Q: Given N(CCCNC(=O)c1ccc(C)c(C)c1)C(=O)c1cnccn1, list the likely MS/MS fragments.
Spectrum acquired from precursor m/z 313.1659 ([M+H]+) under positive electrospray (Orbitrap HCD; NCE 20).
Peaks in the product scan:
TALL (over 30%): 133.064
MEDIUM (5 to 30%): 163.098	164.082	313.166
